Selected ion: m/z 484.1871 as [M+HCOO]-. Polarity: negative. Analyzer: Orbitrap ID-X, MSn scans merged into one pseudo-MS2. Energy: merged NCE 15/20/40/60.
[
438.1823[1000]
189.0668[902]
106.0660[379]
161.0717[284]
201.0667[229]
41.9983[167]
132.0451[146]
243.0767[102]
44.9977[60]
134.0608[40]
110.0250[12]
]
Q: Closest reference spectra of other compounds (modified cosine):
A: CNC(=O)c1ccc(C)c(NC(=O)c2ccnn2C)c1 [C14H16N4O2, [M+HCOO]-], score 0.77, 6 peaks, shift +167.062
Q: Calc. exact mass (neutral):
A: 439.1896
Q: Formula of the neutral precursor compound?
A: C27H25N3O3
Q: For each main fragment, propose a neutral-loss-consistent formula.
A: 438.1823 C27H24N3O3-; 243.0767 C13H11N2O3-; 201.0667 C11H9N2O2-; 189.0668 C10H9N2O2-; 161.0717 C9H9N2O-; 132.0451 C8H6NO-; 106.0660 C7H8N-; 41.9983 CNO-
Q: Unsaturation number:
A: 17
Q: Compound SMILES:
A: Cc1cccc(N2C(=O)NC(CCC(=O)N3Cc4ccccc4-c4ccccc4C3)C2=O)c1
